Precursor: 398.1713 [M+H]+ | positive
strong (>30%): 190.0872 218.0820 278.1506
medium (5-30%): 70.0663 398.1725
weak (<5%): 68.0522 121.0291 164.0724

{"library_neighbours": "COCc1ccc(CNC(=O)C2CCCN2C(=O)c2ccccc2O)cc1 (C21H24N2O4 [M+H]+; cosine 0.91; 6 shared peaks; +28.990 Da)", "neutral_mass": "397.1638", "formula": "C21H23N3O5", "precursor_ion": "C21H24N3O5+", "fragments": "278.1506 C14H20N3O3+; 218.0820 C12H12NO3+; 190.0872 C11H12NO2+", "smiles": "c1cccc(C(=O)N2CCCC2C(=O)NCc2cccc(OCC(N)=O)c2)c1O", "instrument": "Bruker timsTOF Pro 2", "collision_energy": "20 eV", "ccs": "253.4"}
